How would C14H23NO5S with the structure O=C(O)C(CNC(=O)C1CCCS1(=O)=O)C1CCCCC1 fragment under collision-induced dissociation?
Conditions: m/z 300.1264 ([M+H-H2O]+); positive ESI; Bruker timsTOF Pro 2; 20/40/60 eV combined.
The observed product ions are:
strong (>30%): 137.096 [C9H13O+] 109.101 [C8H13+]
medium (5-30%): 300.127 [C14H22NO4S+] 272.131 [C13H22NO3S+] 176.038 [C6H10NO3S+] 164.038 [C5H10NO3S+] 81.070 [C6H9+]
weak (<5%): 171.055 147.012 [C5H7O3S+] 77.039 67.055 [C5H7+]
Collision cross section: 171.5
